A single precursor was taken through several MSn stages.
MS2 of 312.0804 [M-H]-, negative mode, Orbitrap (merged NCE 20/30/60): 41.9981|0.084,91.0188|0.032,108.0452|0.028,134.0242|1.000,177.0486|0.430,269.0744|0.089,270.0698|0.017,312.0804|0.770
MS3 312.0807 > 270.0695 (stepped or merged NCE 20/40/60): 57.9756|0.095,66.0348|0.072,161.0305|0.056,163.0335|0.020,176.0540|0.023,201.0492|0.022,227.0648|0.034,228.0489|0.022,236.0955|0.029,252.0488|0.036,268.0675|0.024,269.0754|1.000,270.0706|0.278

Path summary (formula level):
C16H14N3O2S- -(C2H2O)-> C14H12N3OS-
1. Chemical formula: C16H15N3O2S
2. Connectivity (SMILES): Cc1cc(C)c2c(N)c(C(=O)Nc3cccc(O)c3)sc2n1
